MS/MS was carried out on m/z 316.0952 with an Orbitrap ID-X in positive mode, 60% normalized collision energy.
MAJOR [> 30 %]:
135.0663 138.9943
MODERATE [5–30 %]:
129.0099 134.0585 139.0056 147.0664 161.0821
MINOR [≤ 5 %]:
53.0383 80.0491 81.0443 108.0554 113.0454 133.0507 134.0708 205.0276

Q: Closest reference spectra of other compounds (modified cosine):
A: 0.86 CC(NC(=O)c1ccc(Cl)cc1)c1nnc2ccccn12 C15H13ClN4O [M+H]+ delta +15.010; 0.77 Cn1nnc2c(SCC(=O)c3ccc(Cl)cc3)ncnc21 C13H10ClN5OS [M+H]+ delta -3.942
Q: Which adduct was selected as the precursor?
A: [M+H]+
Q: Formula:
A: C15H14ClN5O
Q: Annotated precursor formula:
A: C15H15ClN5O+
Q: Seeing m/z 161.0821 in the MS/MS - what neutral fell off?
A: C7H6ClNO
Q: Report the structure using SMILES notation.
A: O=C(NCCCc1cnc2ncnn2c1)c1cccc(Cl)c1
